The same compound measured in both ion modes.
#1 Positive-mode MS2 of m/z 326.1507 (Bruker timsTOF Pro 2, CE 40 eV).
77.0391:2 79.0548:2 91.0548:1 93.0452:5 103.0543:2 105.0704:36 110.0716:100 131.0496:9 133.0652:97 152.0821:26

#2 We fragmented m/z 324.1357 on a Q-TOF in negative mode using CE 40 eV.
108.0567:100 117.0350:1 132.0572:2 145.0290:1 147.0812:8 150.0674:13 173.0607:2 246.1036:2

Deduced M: 325.1434 from 326.1507 as [M+H]+; 325.1430 from 324.1357 as [M-H]-.
- Formula: C18H19N3O3
- Fragment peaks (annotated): from the [M-H]- precursor, 150.0674 C7H8N3O-; 147.0812 C10H11O-; 108.0567 C5H6N3-
- Canonical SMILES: CC(=O)Nc1cccnc1NC(=O)CC1CCOc2ccccc21
- What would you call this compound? 2-(3,4-dihydro-2H-1-benzopyran-4-yl)-N-(3-acetamidopyridin-2-yl)acetamide
